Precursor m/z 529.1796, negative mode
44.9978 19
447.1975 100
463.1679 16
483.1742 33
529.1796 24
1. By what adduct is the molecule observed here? [M+HCOO]-
2. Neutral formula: C25H31ClF2O5
3. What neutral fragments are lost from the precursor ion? CH2O2 (formic acid from the adduct) to 483.1742
4. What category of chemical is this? Lipids and lipid-like molecules > Steroids and steroid derivatives > Pregnane steroids
5. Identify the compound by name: Halobetasol propionate
6. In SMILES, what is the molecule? C1(O)CC2(C)C(CC(C)C2(OC(=O)CC)C(=O)CCl)C2CC(F)C3=CC(=O)C=CC3(C)C12F
7. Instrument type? Orbitrap ID-X
8. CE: NCE 20%
